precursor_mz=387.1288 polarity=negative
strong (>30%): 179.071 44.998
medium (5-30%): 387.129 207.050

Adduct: [M+HCOO]-
Neutral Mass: 342.1315
Formula: C16H22O8
Fragments: 179.071 C10H11O3-, 44.998 CHO2-
Smiles: CCC(=O)c1ccc(OC2OC(CO)C(O)C(O)C2O)c(OC)c1
Name: Praeroside
Instrument: Orbitrap ID-X
Collision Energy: NCE 15%
